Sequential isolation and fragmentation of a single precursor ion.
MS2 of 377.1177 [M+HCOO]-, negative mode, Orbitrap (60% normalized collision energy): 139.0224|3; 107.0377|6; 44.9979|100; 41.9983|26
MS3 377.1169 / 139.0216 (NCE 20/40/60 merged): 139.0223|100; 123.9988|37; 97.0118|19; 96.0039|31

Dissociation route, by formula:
C18H21N2O5S-, minus C11H14N2O4 gives C7H7OS-
1. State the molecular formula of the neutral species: C17H20N2O3S
2. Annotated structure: CCOc1ccc(NC(=O)NCCc2ccc(C(C)=O)s2)cc1
